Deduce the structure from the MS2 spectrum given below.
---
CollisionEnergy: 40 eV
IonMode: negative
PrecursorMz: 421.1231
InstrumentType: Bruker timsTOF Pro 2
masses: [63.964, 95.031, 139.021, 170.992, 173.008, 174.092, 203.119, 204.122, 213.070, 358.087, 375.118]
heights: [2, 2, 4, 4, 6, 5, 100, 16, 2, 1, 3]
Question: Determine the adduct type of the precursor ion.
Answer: [M+HCOO]-
Question: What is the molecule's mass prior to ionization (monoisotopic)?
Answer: 376.1257
Question: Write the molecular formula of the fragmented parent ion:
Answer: C20H22FN2O5S-
Question: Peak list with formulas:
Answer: 203.119 C12H15N2O-, 174.092 C11H12NO-, 173.008 C7H6FO2S-, 170.992 C7H4FO2S-
Question: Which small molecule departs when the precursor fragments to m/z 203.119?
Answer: C8H7FO4S
Question: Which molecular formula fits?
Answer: C19H21FN2O3S
Question: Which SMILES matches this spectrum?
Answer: O=C(NC1CCN(S(=O)(=O)Cc2ccc(F)cc2)CC1)c1ccccc1
